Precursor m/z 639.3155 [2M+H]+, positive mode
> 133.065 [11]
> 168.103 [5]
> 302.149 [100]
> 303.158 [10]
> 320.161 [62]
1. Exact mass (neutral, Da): 319.1532
2. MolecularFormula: C16H21N3O4
3. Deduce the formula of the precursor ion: C32H43N6O8+
4. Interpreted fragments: 320.161 C16H22N3O4+, 302.149 C16H20N3O3+
5. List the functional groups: alcohol, benzene ring
6. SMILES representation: OCc1cccc(OCc2cn(CC3(O)CCCOC3)nn2)c1
7. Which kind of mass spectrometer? Bruker timsTOF Pro 2
8. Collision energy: 40 eV
9. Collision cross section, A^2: 242.6
